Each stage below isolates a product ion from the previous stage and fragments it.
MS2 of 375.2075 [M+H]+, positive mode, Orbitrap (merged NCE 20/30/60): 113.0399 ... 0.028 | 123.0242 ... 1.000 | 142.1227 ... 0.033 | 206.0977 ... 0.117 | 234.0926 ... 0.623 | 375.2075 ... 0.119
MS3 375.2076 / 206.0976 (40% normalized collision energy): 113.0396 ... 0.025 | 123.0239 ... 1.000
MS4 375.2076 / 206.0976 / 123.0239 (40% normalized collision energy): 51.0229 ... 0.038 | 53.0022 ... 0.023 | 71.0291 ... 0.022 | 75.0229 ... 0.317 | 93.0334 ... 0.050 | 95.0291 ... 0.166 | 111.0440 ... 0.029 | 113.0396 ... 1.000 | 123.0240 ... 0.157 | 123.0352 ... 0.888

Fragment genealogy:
C21H28FN2O3+, minus C9H15NO2 gives C12H13FNO+, minus C5H9N gives C7H4FO+
1. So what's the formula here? C21H27FN2O3
2. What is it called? 4-[1-(4-fluorobenzoyl)piperidine-3-carbonyl]-octahydro-2H-1,4-benzoxazine
3. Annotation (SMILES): O=C(c1ccc(F)cc1)N1CCCC(C(=O)N2CCOC3CCCCC32)C1
